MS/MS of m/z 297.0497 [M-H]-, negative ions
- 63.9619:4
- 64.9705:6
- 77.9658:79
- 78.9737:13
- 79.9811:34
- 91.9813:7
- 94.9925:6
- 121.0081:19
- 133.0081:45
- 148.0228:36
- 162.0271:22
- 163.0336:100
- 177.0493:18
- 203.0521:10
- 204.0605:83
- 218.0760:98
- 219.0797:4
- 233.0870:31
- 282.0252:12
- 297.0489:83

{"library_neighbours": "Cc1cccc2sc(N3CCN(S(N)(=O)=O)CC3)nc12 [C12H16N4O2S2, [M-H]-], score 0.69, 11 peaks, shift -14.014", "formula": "C11H14N4O2S2", "fragments": "218.0760 C11H12N3S-, 204.0605 C10H10N3S-, 163.0336 C8H7N2S-", "smiles": "Cc1cccc2sc(N3CC(NS(N)(=O)=O)C3)nc12", "name": "N-[1-(4-methyl-1,3-benzothiazol-2-yl)azetidin-3-yl]aminosulfonamide", "instrument": "Bruker timsTOF Pro 2", "collision_energy": "stepped 20/40/60 eV", "ccs": "171.6"}
